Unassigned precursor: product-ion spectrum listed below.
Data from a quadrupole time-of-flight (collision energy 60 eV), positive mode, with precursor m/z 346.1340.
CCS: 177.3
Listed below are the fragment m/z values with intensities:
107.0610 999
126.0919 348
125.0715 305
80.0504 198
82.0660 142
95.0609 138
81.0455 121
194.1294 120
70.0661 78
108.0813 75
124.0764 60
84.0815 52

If [M+H]+ is correct, the neutral compound is 346.1340 - 1.0073 = 345.1267 Da.
formula_candidates=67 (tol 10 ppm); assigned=C16H19N5O2S; error=+2.3 ppm; rdbe=10
Going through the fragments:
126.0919 C7H12NO+, loss of C9H8N4OS
125.0715 C6H9N2O+, loss of C10H11N3OS
107.0610 C6H7N2+, loss of C10H13N3O2S
82.0660 C5H8N+, loss of C11H12N4O2S
80.0504 C5H6N+, loss of C11H14N4O2S
Result: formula C16H19N5O2S, SMILES CC(c1nc(-c2cccs2)no1)N1CCOC(Cn2cccn2)C1
